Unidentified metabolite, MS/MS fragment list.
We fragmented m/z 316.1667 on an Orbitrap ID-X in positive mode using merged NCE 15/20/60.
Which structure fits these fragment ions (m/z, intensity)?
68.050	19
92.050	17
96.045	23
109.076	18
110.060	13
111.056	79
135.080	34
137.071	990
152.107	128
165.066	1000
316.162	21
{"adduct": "[M+H]+", "neutral_mass": "315.1583", "fragments": "165.066 C8H9N2O2+, 152.107 C9H14NO+, 137.071 C7H9N2O+, 135.080 C9H11O+, 111.056 C5H7N2O+", "formula": "C17H21N3O3", "rdbe": "9", "groups": "amide, methoxy, benzene ring", "smiles": "COc1ccccc1CCNC(=O)C(C)n1nc(C)ccc1=O"}
